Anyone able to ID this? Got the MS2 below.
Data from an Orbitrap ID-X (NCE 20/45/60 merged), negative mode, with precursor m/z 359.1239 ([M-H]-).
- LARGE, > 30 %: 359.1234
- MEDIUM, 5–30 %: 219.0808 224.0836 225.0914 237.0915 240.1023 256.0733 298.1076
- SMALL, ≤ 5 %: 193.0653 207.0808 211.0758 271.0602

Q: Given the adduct [M-H]-, what is the neutral mass? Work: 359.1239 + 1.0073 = 360.1312 Da.
Tolerance 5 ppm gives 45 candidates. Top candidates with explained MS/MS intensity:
C12H21N6O5P +0.2 ppm, 91%
C11H23ClF2N6OS +0.3 ppm, 91%
C11H17FN8O5 +1.6 ppm, 91%
C18H20N2O6 -2.7 ppm, 100%
Formula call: C18H20N2O6 | -2.7 ppm | RDBE 10
Assign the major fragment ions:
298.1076 C17H16NO4-, loss of CH3NO2
256.0733 C15H12O4-, loss of C3H7N2O2
240.1023 C15H14NO2-, loss of C3H5NO4
237.0915 C16H13O2-, loss of C2H6N2O4
225.0914 C15H13O2-, loss of C3H6N2O4
224.0836 C15H12O2-, loss of C3H7N2O4
211.0758 C14H11O2-, loss of C4H8N2O4
What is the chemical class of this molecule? Organic acids and derivatives > Carboxylic acids and derivatives > Amino acids, peptides, and analogues
Verdict: L,L-dityrosine, formula C18H20N2O6, SMILES c1(-c2cc(CC(N)C(=O)O)ccc2O)cc(CC(N)C(=O)O)ccc1O.
